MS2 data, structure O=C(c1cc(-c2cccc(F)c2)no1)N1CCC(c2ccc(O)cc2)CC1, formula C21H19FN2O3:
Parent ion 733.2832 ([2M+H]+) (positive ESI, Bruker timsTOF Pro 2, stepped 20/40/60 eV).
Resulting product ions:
367.146 / 999 [C21H20FN2O3+]
162.035 / 230 [C9H5FNO+]
273.102 / 34 [C18H13N2O+]
